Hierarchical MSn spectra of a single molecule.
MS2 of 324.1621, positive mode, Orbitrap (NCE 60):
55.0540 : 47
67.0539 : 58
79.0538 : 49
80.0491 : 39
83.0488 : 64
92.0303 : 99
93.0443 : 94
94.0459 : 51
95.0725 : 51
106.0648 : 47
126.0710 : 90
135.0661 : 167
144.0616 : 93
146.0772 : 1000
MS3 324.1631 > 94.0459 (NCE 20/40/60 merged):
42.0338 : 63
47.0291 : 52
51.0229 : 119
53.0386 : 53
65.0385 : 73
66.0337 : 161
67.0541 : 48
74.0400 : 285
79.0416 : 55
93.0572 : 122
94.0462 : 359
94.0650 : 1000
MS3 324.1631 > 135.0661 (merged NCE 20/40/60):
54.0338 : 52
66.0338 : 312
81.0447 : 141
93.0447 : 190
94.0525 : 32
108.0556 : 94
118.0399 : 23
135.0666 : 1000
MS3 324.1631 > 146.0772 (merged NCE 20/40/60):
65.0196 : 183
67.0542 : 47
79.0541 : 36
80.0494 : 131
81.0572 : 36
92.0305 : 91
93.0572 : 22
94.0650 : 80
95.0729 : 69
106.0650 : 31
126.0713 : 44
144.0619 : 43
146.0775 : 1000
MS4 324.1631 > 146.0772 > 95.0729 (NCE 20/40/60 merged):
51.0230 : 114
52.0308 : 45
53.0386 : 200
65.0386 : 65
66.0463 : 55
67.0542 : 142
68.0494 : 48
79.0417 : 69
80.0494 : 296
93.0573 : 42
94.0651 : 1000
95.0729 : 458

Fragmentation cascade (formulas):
C15H20F2N5O+ -(C12H14N4O)-> C3H6F2N+
C15H20F2N5O+ -(C9H13F2NO)-> C6H7N4+
C15H20F2N5O+ -(C8H10N4O)-> C7H10F2N+ -(CHF2)-> C6H9N+
1. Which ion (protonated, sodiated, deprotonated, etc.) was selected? [M+H]+
2. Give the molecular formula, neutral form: C15H19F2N5O
3. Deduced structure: FC(F)CN1CCC(Cc2nc(-c3ncncc3C)no2)CC1
